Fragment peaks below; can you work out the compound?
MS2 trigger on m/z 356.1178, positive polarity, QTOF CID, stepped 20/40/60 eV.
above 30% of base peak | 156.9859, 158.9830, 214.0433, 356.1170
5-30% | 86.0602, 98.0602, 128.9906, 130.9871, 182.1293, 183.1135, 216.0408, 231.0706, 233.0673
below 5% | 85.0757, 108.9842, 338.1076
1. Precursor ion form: [M+H]+
2. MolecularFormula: C16H19ClFN3O3
3. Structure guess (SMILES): CC(CNC(=O)C1CCCC(=O)N1)NC(=O)c1ccc(F)cc1Cl
